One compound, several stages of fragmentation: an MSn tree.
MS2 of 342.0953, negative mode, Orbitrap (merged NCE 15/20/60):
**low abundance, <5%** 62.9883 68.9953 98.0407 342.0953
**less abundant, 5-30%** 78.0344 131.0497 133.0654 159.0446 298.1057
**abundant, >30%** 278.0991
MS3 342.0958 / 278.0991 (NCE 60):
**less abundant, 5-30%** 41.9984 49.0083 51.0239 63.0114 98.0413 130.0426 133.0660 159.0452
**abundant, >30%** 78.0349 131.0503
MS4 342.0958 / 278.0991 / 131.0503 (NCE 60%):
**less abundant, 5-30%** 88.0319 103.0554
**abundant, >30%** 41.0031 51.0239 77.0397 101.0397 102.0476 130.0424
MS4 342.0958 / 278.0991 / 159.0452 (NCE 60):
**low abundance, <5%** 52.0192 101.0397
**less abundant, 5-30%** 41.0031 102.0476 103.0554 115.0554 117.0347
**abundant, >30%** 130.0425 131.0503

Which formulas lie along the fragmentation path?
C16H15F3NO4-, minus CHFO2 gives C15H14F2NO2-, minus C6H7F2NO gives C9H7O-
C16H15F3NO4-, minus CHFO2 gives C15H14F2NO2-, minus C5H7F2N gives C10H7O2-
What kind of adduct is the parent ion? [M-H]-. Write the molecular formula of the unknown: C16H16F3NO4. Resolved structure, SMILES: O=C(C1COc2ccccc2C1)N1CCC(C(=O)O)(C(F)(F)F)C1.
